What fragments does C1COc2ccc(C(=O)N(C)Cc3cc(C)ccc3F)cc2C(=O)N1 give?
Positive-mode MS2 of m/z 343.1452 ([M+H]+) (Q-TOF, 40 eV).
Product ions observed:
strong (>30%): 123.0611
medium (5-30%): 103.0547 147.0082 190.0505
weak (<5%): 77.0395 203.0819
CCS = 181.8
